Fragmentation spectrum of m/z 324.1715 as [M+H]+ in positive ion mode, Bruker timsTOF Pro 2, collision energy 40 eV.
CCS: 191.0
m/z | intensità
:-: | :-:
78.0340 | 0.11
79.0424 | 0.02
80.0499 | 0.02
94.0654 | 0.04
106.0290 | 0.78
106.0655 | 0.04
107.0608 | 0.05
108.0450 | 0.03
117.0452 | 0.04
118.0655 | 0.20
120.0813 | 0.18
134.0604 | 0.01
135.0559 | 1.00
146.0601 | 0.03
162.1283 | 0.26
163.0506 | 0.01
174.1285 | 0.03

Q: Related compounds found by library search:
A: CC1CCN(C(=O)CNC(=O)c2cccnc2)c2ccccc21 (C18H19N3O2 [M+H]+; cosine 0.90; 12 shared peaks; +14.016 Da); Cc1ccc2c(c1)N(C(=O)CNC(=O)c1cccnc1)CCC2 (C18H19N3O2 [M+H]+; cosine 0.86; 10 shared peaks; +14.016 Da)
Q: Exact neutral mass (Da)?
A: 323.1634
Q: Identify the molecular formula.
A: C19H21N3O2
Q: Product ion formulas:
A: 162.1283 C11H16N+; 135.0559 C7H7N2O+; 120.0813 C8H10N+; 118.0655 C8H8N+; 106.0290 C6H4NO+
Q: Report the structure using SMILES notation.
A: CC1CCCN(C(=O)CNC(=O)c2cccnc2)c2ccccc21
